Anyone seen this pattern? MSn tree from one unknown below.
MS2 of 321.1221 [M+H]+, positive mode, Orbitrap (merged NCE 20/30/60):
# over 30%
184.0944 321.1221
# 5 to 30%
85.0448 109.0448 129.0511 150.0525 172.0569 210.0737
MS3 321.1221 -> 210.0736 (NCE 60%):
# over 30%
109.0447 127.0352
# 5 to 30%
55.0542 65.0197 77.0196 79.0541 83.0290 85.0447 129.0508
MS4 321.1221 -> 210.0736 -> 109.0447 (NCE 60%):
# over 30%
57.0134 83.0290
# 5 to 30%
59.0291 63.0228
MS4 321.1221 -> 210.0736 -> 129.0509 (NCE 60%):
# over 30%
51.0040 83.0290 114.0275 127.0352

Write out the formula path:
C14H17F4N2O2+ -(C6H6FN)-> C8H11F3NO2+ -(CH4FNO2)-> C7H7F2+
Candidate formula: C14H16F4N2O2
Any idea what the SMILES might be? O=C(Nc1cccc(F)c1)N1CCC(C(O)C(F)(F)F)CC1
